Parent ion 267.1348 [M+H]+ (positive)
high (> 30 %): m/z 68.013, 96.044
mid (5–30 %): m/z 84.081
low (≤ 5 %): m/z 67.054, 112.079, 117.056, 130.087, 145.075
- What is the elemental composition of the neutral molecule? C13H18N2O4
- Looking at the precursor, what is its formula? C13H19N2O4+
- what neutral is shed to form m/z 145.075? C4H10O4
- What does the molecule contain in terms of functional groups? carboxylic acid; amide; piperidine
- Structure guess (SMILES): CCc1noc(C)c1C(=O)N1CCC(C(=O)O)CC1
- Compound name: 1-(3-ethyl-5-methyl-1,2-oxazole-4-carbonyl)piperidine-4-carboxylic acid
- MS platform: Bruker timsTOF Pro 2
- CE: 60 eV
